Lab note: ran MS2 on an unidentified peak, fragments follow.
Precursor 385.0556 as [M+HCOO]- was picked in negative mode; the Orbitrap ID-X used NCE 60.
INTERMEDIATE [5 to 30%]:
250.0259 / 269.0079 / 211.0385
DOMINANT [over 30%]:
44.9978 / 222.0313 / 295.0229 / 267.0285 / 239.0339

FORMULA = C18H12O7
SMILES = c12c(cc3oc4cccc(O)c4c(=O)c3c1OC)OC1OC=CC21O
NAME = Austocystin I
